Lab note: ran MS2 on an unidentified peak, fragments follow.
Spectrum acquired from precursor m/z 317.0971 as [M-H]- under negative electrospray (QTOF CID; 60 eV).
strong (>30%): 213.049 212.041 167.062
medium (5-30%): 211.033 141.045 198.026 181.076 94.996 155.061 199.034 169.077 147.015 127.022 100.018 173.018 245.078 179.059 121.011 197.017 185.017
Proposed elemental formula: C16H18N2O3S. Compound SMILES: COCc1csc(C=Cc2ncc(C(=O)O)c(C(C)C)n2)c1.
